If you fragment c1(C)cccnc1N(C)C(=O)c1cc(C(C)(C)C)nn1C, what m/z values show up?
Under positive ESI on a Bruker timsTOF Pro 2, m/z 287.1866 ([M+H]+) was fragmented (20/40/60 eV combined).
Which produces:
30-100%: 92.050 [C6H6N+] / 287.187 [C16H23N4O+]. 5-30%: 109.040 [C5H5N2O+] / 121.076 [C7H9N2+] / 122.074 / 148.087 [C8H10N3+] / 149.072 [C8H9N2O+] / 165.103 [C9H13N2O+] / 178.134 [C10H16N3+]. 0-5%: 65.039 / 81.046 [C4H5N2+] / 203.129 [C11H15N4+] / 231.124 [C12H15N4O+].
CCS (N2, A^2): 168.0
